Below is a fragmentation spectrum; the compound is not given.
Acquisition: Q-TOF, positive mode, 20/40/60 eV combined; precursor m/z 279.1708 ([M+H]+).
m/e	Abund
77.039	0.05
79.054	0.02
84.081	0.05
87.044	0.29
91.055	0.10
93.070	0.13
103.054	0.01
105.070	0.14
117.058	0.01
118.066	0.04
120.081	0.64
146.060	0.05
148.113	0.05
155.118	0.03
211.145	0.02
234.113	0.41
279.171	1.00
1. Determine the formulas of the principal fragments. 234.113 C13H16NO3+; 146.060 C9H8NO+; 120.081 C8H10N+; 105.070 C8H9+; 93.070 C7H9+; 91.055 C7H7+; 87.044 C4H7O2+; 84.081 C5H10N+
2. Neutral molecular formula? C15H22N2O3
3. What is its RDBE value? 6
4. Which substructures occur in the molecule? amide; tertiary amine; benzene ring
5. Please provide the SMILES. CN(C)Cc1ccccc1CNC(=O)C1COCCO1
6. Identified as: N-({2-[(dimethylamino)methyl]phenyl}methyl)-1,4-dioxane-2-carboxamide
